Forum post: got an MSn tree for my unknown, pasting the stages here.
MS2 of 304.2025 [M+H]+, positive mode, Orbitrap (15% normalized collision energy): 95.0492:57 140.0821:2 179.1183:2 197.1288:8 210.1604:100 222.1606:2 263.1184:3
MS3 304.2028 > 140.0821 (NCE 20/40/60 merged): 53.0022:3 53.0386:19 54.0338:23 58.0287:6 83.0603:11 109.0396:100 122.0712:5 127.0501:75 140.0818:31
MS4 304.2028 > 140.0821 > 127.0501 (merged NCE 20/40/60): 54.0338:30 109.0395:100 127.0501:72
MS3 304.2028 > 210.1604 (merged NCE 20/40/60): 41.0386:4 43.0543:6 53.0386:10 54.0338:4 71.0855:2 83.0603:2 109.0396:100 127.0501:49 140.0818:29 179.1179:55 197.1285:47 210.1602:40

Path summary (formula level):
C17H26N3O2+ -(C11H16O)-> C6H10N3O+
C17H26N3O2+ -(C6H6O)-> C11H20N3O+
Provide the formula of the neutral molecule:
C17H25N3O2
Structural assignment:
CCC(CC)n1nc(C(=O)N(C)Cc2ccc(C)o2)cc1C
